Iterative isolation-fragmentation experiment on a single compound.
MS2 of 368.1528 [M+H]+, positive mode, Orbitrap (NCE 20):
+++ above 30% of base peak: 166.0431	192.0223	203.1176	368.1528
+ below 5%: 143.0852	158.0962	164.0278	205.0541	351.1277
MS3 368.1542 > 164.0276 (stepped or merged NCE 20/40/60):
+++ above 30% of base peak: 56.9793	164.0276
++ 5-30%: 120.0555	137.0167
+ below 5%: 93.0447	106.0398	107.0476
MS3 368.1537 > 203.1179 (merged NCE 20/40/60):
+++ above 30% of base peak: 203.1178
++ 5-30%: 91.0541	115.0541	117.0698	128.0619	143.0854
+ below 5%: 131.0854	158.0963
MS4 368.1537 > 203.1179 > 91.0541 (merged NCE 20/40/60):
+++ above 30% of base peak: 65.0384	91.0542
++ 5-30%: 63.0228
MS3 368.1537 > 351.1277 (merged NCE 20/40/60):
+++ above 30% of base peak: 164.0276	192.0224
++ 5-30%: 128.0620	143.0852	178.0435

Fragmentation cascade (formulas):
C19H22N5OS+ -(C12H16N2O)-> C7H6N3S+
C19H22N5OS+ -(C7H7N3S)-> C12H15N2O+ -(C5H8N2O)-> C7H7+
C19H22N5OS+ -(H3N)-> C19H19N4OS+
FORMULA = C19H21N5OS
SMILES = Cn1cc(-c2ncc(C(=O)N3CC(CN)C(c4ccccc4)C3)s2)cn1
NAME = 1-[(3R,4R)-1-[2-(1-methyl-1H-pyrazol-4-yl)-1,3-thiazole-5-carbonyl]-4-phenylpyrrolidin-3-yl]methanamine
